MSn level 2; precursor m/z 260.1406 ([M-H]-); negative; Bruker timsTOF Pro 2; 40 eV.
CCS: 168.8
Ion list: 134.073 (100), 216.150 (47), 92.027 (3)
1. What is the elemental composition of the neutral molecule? C14H19N3O2
2. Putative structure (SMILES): CC1(C(=O)O)CCCN(c2ccnc(C3CC3)n2)C1
